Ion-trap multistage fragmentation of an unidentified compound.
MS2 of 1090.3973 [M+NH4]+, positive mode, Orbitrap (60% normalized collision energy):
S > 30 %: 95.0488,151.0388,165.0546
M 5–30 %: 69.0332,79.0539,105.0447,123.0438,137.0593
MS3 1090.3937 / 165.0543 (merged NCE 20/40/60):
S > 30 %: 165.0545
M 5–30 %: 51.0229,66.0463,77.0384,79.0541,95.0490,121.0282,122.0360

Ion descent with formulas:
C48H68NO27+, minus C39H59NO24 gives C9H9O3+
Formula	C48H64O27
Class	Saccharolipids
Np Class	Terpenoids > Monoterpenoids
Smiles	CC=C1C(OC2OC(CO)C(O)C(O)C2O)OC=C(C(=O)OC)C1CC(=O)OCC1OC(OCCc2ccc(O)cc2)C(OC(=O)CC2C(C(=O)OC)=COC(OC3OC(CO)C(O)C(O)C3O)C2=CC)C(O)C1O
Name	Oleonuezhenide
